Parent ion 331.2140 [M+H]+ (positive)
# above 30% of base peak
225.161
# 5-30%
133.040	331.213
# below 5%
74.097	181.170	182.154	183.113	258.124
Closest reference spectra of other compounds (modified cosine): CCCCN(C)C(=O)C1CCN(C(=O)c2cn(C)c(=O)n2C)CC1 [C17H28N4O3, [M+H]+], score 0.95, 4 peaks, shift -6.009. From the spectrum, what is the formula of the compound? C18H26N4O2. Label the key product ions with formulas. 258.124 C14H16N3O2+; 225.161 C12H21N2O2+; 133.040 C7H5N2O+. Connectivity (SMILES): CC(C)N(C)C(=O)CC1CCN(C(=O)c2cc(C#N)cn2C)CC1. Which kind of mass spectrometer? Bruker timsTOF Pro 2. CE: 20 eV. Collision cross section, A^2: 184.5.
